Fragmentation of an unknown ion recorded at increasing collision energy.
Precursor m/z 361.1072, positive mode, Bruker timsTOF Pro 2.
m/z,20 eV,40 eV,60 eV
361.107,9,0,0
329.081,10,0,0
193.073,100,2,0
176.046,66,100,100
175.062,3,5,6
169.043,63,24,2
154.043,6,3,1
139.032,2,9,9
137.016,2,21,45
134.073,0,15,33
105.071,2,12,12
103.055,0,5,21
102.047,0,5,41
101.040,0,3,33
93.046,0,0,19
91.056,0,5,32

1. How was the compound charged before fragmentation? [M+H]+
2. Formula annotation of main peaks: 329.081 C16H14ClN4O2+, 176.046 C8H6N3O2+, 169.043 C9H10ClO+, 137.016 C8H6Cl+, 105.071 C8H9+, 103.055 C8H7+, 102.047 C8H6+, 101.040 C8H5+
3. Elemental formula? C17H17ClN4O3
4. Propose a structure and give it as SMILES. COCC(NC(=O)c1cnc2c(cnn2C)c1O)c1ccc(Cl)cc1
